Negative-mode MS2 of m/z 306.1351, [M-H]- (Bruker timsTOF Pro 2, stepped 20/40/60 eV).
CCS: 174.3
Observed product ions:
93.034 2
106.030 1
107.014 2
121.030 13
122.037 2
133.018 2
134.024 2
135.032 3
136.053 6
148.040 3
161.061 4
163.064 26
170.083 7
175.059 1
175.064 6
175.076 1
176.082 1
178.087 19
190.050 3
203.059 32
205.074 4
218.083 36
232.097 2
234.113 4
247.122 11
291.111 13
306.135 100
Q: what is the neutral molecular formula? C16H21NO5. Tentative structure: CCN(Cc1ccc(OC)c(OC)c1)C(=O)C1CC1C(=O)O.
